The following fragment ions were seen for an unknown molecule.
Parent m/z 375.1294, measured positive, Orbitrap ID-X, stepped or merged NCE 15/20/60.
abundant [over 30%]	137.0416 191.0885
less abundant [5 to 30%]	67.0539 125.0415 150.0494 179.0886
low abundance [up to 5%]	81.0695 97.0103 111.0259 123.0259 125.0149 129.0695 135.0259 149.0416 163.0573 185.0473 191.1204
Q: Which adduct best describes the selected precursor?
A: [M+H-H2O]+
Q: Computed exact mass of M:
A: 392.1325
Q: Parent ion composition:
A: C20H24ClN2OS+
Q: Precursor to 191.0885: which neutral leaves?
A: C8H9ClN2O
Q: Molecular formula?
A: C20H25ClN2O2S
Q: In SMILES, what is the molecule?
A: s1c(C(C)O)ccc1C1(CNC(=O)NCc2ccc(Cl)cc2)CCCC1
